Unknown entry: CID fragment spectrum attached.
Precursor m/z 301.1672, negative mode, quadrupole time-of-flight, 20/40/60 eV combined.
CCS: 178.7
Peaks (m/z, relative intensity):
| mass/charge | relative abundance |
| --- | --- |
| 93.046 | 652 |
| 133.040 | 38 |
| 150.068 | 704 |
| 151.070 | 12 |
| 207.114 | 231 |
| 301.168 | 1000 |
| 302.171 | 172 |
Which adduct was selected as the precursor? [M-H]-
Empirical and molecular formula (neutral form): C16H22N4O2
Molecular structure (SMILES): O=C(CNC(=O)C(C1CC1)N1CCCC1)Nc1cccnc1
